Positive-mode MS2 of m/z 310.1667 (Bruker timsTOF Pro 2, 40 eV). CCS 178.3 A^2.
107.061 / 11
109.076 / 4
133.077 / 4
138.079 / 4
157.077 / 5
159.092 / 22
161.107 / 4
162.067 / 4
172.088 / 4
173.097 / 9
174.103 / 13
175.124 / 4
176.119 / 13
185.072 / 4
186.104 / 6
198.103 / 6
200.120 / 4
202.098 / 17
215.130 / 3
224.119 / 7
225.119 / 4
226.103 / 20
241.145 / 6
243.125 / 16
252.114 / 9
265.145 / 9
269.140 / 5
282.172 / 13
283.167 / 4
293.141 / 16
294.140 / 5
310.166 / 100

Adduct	[M+H]+
Neutral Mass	309.1590
Formula	C17H19N5O
Smiles	Cc1nc(O)c2c(n1)CN(c1nc(C3CC3)nc3c1CCC3)C2
